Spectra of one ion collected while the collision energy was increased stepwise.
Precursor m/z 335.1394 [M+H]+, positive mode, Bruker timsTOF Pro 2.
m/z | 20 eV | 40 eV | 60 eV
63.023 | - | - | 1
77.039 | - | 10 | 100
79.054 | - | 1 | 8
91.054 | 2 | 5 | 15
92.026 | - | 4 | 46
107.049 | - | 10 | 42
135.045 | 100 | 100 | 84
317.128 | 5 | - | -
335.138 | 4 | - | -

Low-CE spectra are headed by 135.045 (C8H7O2+); high-CE spectra are headed by 77.039 (C6H5+).
fragments: 135.045 C8H7O2+, 107.049 C7H7O+, 92.026 C6H4O+, 91.054 C7H7+, 77.039 C6H5+
formula: C20H18N2O3
name: N-(1-benzyl-2-oxo-1,2-dihydropyridin-3-yl)-4-methoxybenzamide
smiles: COc1ccc(C(=O)Nc2cccn(Cc3ccccc3)c2=O)cc1
